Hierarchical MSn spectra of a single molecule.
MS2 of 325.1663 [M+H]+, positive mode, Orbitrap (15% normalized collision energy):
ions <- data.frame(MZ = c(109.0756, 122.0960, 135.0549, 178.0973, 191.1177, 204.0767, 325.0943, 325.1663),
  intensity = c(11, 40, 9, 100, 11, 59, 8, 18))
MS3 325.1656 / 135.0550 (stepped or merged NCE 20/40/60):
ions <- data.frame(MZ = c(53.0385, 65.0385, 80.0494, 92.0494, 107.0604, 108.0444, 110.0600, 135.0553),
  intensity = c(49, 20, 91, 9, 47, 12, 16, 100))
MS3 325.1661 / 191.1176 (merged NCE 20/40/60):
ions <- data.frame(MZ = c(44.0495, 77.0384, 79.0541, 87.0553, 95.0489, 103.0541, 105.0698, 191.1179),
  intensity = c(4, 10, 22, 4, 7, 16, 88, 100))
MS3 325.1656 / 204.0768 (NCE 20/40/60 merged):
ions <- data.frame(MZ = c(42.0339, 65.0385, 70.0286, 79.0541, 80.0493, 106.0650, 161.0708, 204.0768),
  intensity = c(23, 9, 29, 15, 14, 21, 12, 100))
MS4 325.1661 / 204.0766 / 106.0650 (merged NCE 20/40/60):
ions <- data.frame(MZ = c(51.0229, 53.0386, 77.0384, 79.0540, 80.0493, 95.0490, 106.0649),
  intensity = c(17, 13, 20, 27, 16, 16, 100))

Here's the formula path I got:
C18H21N4O2+, minus C11H14N2O gives C7H7N2O+
C18H21N4O2+, minus C7H6N2O gives C11H15N2O+
C18H21N4O2+, minus C8H11N gives C10H10N3O2+
formula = C18H20N4O2
smiles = O=C(NCCc1ccccc1)NCCn1cc(-c2ccco2)cn1
